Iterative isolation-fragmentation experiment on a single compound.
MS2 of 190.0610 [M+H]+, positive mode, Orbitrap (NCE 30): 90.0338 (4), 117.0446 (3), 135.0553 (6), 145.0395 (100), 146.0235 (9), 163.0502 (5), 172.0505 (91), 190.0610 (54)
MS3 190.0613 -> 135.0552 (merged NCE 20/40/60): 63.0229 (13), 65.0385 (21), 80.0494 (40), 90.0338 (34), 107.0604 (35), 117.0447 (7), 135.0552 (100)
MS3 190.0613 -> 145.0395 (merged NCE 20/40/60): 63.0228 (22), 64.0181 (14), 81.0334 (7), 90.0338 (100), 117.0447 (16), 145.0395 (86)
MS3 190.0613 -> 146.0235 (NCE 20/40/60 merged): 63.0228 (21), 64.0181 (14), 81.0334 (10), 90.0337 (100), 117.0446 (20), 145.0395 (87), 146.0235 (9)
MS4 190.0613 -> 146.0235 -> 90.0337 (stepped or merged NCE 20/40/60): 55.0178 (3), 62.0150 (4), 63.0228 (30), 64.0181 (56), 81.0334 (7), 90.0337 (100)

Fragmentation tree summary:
C9H8N3O2+ -(C2HNO)-> C7H7N2O+
C9H8N3O2+ -(CH3NO)-> C8H5N2O+
C9H8N3O2+ -(CH4N2)-> C8H4NO2+ -(C2O2)-> C6H4N+
- Based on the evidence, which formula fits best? C9H7N3O2
- Structure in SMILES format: O=C(O)c1ccccc1-n1cncn1
